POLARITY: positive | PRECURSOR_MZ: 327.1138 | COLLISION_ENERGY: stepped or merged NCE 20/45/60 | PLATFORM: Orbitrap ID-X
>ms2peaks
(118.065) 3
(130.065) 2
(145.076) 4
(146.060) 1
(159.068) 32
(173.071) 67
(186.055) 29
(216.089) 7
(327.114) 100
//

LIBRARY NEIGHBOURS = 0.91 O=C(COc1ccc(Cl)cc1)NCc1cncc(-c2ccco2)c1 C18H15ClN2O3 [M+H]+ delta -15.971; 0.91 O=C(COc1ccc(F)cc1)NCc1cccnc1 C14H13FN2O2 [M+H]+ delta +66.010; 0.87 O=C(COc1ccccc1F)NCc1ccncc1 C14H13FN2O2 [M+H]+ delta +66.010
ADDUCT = [M+H]+
CANDIDATE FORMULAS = C10H16F6N2O3 (0.0 ppm), C18H15FN2O3 (-0.5 ppm), C8H13F3N8O3 (+0.8 ppm), C11H15FN8OS (-2.6 ppm); 33 CHNOPSFCl formulas within 5 ppm
FORMULA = C18H15FN2O3
FRAGMENTS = 216.089 C12H12N2O2+; 186.055 C11H8NO2+; 173.071 C10H9N2O+; 159.068 C10H9NO+; 145.076 C9H9N2+
SMILES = O=C(COc1ccc(F)cc1)NCc1ccnc(-c2ccco2)c1
